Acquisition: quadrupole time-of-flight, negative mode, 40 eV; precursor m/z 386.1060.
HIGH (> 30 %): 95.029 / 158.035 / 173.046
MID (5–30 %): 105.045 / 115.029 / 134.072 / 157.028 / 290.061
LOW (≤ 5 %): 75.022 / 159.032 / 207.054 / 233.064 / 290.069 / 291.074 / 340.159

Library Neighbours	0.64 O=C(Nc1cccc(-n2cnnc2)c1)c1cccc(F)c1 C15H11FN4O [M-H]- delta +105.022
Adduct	[M-H]-
Formula	C21H14FN5O2
Smiles	n1oc(-c2ccc(C#N)n2C)nc1-c1cccc(NC(=O)c2ccccc2F)c1
Name	N-{3-[5-(5-cyano-1-methyl-1H-pyrrol-2-yl)-1,2,4-oxadiazol-3-yl]phenyl}-2-fluorobenzamide
